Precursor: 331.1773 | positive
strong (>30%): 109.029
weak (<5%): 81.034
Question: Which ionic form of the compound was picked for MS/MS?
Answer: [M+H]+
Question: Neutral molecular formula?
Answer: C17H22N4O3
Question: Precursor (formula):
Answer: C17H23N4O3+
Question: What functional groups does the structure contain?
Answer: amide, methoxy, pyrrolidine, furan
Question: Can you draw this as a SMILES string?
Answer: C(OC)c1n[nH]c(C2CN(C(=O)c3coc(C)c3)CC2C2CC2)n1
Question: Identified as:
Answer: 5-[(3R,4R)-4-cyclopropyl-1-(5-methylfuran-3-carbonyl)pyrrolidin-3-yl]-3-(methoxymethyl)-1H-1,2,4-triazole
Question: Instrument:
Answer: Bruker timsTOF Pro 2
Question: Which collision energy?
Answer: 40 eV
Question: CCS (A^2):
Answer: 180.2
